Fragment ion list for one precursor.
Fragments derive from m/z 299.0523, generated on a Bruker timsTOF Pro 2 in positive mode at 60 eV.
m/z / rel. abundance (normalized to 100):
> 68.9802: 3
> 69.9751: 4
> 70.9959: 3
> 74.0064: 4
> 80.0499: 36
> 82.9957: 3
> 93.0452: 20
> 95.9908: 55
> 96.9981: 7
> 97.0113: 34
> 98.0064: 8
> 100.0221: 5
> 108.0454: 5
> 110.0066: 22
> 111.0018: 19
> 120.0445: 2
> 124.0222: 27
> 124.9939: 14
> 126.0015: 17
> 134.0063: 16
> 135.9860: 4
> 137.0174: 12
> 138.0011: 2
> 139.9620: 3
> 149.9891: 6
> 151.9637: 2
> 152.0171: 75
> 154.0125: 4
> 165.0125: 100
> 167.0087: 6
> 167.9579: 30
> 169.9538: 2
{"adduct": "[M+H]+", "formula": "C12H14N2O3S2", "smiles": "n1c(SC(C)C(=O)OCC)n(C)c(=O)c2sccc12"}
